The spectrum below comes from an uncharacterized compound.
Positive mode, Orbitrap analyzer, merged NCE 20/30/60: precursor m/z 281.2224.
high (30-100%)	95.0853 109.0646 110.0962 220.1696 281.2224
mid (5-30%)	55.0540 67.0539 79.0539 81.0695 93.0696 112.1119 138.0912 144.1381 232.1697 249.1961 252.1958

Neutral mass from [M+H]+: 281.2224 - 1.0073 = 280.2151 Da.
Formula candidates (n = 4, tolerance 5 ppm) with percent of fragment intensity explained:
C16H28N2O2 +0.2 ppm, 98%
C9H28N8S -2.3 ppm, 11%
C11H29ClN6 +3.2 ppm, 9%
m/z 109.0646: C7H9O+ (C16H28N2O2); unassigned (C9H28N8S).
Note: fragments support C16H28N2O2 best. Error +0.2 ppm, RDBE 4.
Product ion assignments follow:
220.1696 C14H22NO+, loss of C2H7NO
110.0962 C7H12N+, loss of C9H17NO2
109.0646 C7H9O+, loss of C9H20N2O
95.0853 C7H11+, loss of C9H18N2O2
81.0695 C6H9+, loss of C10H20N2O2
79.0539 C6H7+, loss of C10H22N2O2
67.0539 C5H7+, loss of C11H22N2O2
Answer: C16H28N2O2, COC1CCC(CNC(=O)C2NCC23CCCC3)CC1
Stereochemistry: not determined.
